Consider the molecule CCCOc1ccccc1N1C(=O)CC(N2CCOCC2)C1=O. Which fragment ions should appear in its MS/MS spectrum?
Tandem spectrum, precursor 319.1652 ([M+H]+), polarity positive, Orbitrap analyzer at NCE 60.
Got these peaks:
70.0647 / 23 (C4H8N+)
72.0804 / 40 (C4H10N+)
94.0647 / 56 (C6H8N+)
98.0596 / 14 (C5H8NO+)
110.0597 / 10 (C6H8NO+)
112.0753 / 11 (C6H10NO+)
114.0909 / 81 (C6H12NO+)
122.0232 / 9 (C6H4NO2+)
136.0389 / 63 (C7H6NO2+)
140.0703 / 100 (C7H10NO2+)
215.0322 / 49
